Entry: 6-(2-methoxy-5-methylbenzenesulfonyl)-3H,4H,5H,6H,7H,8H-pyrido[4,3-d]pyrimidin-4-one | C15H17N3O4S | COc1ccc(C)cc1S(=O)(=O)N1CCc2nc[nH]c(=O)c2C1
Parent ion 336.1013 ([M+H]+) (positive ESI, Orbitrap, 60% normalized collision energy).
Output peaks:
53.0383 : 6
65.0383 : 6
68.0491 : 15
70.0284 : 2
77.0382 : 3 <C6H5+>
80.0491 : 12
91.0538 : 53 <C7H7+>
93.0694 : 10 <C7H9+>
95.0487 : 14
95.0600 : 6 <C5H7N2+>
96.0440 : 18
105.0443 : 3 <C6H5N2+>
109.0644 : 14 <C7H9O+>
119.0600 : 5 <C7H7N2+>
123.0548 : 100 <C6H7N2O+>
124.0626 : 5 <C6H8N2O+>
126.0545 : 6
150.0657 : 8 <C7H8N3O+>
